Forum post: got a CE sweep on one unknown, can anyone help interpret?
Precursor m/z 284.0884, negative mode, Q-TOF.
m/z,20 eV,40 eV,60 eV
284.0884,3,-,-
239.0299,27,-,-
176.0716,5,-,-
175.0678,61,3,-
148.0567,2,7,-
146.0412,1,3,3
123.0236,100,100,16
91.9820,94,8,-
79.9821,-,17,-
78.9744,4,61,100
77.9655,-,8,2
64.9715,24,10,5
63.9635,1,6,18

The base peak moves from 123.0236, C2H7N2O2S-, at the lowest energy to 78.9744, HNO2S-, at the highest.
1. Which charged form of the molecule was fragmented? [M-H]-
2. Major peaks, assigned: 239.0299 C10H8FN2O2S-, 175.0678 C10H8FN2-, 123.0236 C2H7N2O2S-, 91.9820 CH2NO2S-, 79.9821 H2NO2S-, 78.9744 HNO2S-, 64.9715 HO2S-, 63.9635 O2S-
3. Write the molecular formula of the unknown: C12H16FN3O2S
4. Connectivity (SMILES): CN(C)S(=O)(=O)NCCc1c[nH]c2cc(F)ccc12
